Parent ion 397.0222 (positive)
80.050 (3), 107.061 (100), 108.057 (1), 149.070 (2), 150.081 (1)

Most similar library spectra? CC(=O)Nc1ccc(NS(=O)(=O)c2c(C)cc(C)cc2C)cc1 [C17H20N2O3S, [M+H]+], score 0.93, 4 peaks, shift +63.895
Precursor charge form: [M+H]+
Predicted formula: C16H17BrN2O3S
Identify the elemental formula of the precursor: C16H18BrN2O3S+
What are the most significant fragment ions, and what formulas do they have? 107.061 C6H7N2+
Which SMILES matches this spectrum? CC(=O)Nc1ccc(NS(=O)(=O)c2cc(Br)c(C)cc2C)cc1
Instrument: Bruker timsTOF Pro 2
CE: 40 eV
CCS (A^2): 187.5
